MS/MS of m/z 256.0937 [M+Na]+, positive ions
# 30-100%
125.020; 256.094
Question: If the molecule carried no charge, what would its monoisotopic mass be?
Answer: 233.1052
Question: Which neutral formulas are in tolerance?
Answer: C8H16ClN5O (+0.6 ppm), C7H16N5O2P (+1.4 ppm), C8H15F4NO2 (+2.5 ppm), C13H15NO3 (-3.1 ppm), C6H12FN7O2 (+3.6 ppm); 6 CHNOPSFCl formulas within 5 ppm
Question: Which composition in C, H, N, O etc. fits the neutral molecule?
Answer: C13H15NO3
Question: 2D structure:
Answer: OC(=O)CC1c2ccccc2CCN1C(C)=O
Question: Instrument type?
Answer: Orbitrap ID-X
Question: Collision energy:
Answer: NCE 20
